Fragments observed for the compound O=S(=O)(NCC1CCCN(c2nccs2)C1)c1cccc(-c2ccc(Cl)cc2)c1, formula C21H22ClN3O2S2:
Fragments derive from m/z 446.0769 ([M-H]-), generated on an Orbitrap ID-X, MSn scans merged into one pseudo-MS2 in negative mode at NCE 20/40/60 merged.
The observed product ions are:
MZ & abundance & label \\
63.962 & 13 & O2S- \\
64.970 & 46 & HO2S- \\
65.014 & 44 &  \\
97.994 & 84 & C3H2N2S- \\
99.002 & 12 & C3H3N2S- \\
167.064 & 26 & C8H11N2S- \\
187.032 & 9 & C12H8Cl- \\
202.042 & 13 &  \\
203.027 & 9 &  \\
250.993 & 16 & C12H8ClO2S- \\
266.004 & 25 & C12H9ClNO2S- \\
446.077 & 100 & C21H21ClN3O2S2- \\
